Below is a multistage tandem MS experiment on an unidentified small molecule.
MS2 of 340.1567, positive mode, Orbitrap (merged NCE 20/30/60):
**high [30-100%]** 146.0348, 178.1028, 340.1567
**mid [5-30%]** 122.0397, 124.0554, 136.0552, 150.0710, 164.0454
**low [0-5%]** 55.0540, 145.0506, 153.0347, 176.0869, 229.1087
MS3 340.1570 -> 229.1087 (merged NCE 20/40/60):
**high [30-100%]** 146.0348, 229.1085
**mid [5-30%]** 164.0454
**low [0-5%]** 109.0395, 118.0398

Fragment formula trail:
C18H19FN5O+ -(C6H6FN)-> C12H13N4O+
ADDUCT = [M+H]+
FORMULA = C18H18FN5O
SMILES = n12cccnc1c(C(=O)NC1CCCN(c3ccccc3F)C1)cn2
